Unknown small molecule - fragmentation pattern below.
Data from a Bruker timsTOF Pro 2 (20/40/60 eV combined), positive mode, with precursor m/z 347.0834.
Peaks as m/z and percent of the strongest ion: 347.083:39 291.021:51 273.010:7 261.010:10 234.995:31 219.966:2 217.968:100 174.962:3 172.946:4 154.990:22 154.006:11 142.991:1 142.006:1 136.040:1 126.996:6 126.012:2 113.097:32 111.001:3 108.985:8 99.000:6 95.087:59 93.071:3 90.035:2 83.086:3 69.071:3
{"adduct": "[M+H]+", "neutral_mass": "346.0754", "precursor_ion": "C14H20ClN2O4S+", "fragments": "291.021 C10H12ClN2O4S+, 217.968 C7H5ClNO3S+, 95.087 C7H11+", "formula": "C14H19ClN2O4S", "rdbe": "6", "groups": "amide, sulfonamide, benzene ring, aryl chloride", "smiles": "CC1(C)CC(NC(=O)c2ccc(S(N)(=O)=O)c(Cl)c2)CCO1"}
